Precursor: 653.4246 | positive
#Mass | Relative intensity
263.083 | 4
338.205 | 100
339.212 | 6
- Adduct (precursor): [2M+Na]+
- Monoisotopic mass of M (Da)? 315.2171
- Formula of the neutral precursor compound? C16H25N7
- Peak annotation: 338.205 C16H25N7Na+
- Which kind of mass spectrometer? Bruker timsTOF Pro 2
- Energy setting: 60 eV
- CCS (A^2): 247.7
